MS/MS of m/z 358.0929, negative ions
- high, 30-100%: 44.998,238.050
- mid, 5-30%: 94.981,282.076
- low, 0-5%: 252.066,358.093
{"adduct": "[M+HCOO]-", "formula": "C12H16ClN5O3", "precursor_ion": "C13H17ClN5O5-", "fragments": "282.076 C11H13ClN5O2-, 252.066 C10H11ClN5O-, 238.050 C9H9ClN5O-", "groups": "alcohol, morpholine, imidazole, pyrimidine, aryl chloride", "smiles": "OCC(O)Cn1cnc(Cl)c2nc(N3CCOCC3)nc1-2", "instrument": "Orbitrap ID-X", "collision_energy": "20% (normalized)"}
